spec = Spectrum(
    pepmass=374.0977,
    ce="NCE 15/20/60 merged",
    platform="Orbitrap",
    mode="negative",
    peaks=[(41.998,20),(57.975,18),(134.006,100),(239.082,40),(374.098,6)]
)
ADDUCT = [M-H]-
FRAGMENTS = 239.082 C14H11N2O2-; 134.006 C7H4NS-; 41.998 CNO-
DIAGNOSTIC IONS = 41.998 = cyanate
FORMULA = C21H17N3O2S
GROUPS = amide, benzene ring, thiazole
SMILES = O=C(NCCNC(=O)c1cccc2ccccc12)c1nc2ccccc2s1
